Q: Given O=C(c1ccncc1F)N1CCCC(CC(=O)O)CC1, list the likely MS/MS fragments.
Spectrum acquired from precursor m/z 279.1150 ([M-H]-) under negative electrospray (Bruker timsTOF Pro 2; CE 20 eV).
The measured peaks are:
96.0257|1.00 [C5H3FN-]
138.0919|0.07 [C8H12NO-]
182.0823|0.05 [C9H12NO3-]
259.1091|0.04 [C14H15N2O3-]
279.1158|0.94 [C14H16FN2O3-]
Collision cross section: 165.3
